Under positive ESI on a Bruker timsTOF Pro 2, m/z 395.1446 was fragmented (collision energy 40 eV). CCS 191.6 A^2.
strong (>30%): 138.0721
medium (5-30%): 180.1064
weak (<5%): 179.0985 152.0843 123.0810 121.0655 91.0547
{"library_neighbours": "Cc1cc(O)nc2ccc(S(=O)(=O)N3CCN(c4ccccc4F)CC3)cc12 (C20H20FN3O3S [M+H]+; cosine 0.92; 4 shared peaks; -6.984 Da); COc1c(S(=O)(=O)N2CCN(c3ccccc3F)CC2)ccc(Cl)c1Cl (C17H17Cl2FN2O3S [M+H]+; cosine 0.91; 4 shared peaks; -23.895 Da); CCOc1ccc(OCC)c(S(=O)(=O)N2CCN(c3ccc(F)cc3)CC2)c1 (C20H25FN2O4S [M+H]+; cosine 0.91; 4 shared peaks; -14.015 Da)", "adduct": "[M+H]+", "formula": "C19H23FN2O4S", "smiles": "COc1cc(S(=O)(=O)N2CCN(c3ccc(F)cc3)CC2)c(OC)cc1C"}
